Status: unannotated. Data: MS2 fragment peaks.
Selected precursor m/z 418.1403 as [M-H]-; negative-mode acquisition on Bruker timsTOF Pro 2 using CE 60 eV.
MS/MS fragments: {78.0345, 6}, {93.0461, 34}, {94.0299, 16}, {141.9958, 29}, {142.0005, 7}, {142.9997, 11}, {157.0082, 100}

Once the [M-H]- adduct is accounted for, M = 418.1403 + 1.0073 = 419.1476 Da.
Formula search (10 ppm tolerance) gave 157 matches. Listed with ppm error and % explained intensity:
C15H25N5O7S +0.3 ppm, 100%
C13H19F2N9O5 -0.3 ppm, 100%
C15H22F5N3O5 -0.9 ppm, 100%
C17H22N7O4P +1.2 ppm, 100%
C18H24F3N3O3S -3.5 ppm, 100%
Fragment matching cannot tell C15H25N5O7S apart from C18H24F3N3O3S; the correct formula is C18H24F3N3O3S (-3.5 ppm, RDBE 7).
Interpreting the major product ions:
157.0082 C5H5N2O2S-, loss of C13H18F3NO
141.9958 C5H4NO2S-, loss of C13H19F3N2O
94.0299 C5H4NO-, loss of C13H19F3N2O2S
78.0345 C5H4N-, loss of C13H19F3N2O3S
Fragment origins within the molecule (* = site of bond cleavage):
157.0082 *N(*)S(=O)(=O)c1cccnc1
141.9958 *S(=O)(=O)c1cccnc1
78.0345 *c1cccnc1
Assigned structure O=C(NC1CCC(C(F)(F)F)CC1)C1CCN(S(=O)(=O)c2cccnc2)CC1; molecular formula C18H24F3N3O3S.
